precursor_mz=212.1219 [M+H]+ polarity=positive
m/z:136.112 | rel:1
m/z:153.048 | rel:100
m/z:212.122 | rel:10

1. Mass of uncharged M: 211.1143
2. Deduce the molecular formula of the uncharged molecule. C10H17N3S
3. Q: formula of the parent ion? C10H18N3S+
4. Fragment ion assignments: 153.048 C7H9N2S+
5. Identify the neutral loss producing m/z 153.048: C3H9N
6. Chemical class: Organic nitrogen compounds > Organonitrogen compounds > Amines
7. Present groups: secondary amine, thiazole
8. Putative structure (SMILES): CCCNC1CCc2nc(N)sc2C1
9. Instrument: Orbitrap ID-X
10. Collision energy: NCE 20
